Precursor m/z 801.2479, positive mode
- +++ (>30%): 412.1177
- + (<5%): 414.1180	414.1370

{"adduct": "[2M+Na]+", "formula": "C21H16FN5O2", "fragments": "412.1177 C21H16FN5NaO2+", "instrument": "Bruker timsTOF Pro 2", "collision_energy": "60 eV", "ccs": "280.0"}
